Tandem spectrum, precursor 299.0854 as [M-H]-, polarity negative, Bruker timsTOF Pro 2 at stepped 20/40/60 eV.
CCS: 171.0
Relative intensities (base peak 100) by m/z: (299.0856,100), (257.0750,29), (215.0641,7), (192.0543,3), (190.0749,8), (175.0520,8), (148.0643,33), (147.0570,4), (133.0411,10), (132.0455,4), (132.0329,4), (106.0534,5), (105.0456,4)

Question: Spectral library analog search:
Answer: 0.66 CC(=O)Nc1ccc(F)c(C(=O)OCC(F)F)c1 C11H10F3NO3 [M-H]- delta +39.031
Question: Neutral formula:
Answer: C13H14F2N2O4
Question: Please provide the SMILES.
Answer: CC(=O)Nc1cc(NC(C)=O)cc(C(=O)OCC(F)F)c1
Question: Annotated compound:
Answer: 2,2-difluoroethyl 3,5-diacetamidobenzoate
